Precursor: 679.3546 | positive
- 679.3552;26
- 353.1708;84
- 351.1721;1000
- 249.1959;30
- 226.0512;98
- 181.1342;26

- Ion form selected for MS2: [2M+Na]+
- Molecule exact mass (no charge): 328.1821
- Give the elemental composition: C16H28N2O3S
- Write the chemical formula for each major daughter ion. 249.1959 C15H25N2O+, 226.0512 C8H13NNaO3S+
- What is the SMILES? CC(C1CC1)N(C(=O)NC1CCCCC1S(C)(=O)=O)C1CC1
- Putative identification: 3-cyclopropyl-3-(1-cyclopropylethyl)-1-[(1R,2R)-2-methanesulfonylcyclohexyl]urea
- Instrument: Bruker timsTOF Pro 2
- Energy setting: 20/40/60 eV combined
- CCS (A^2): 251.9
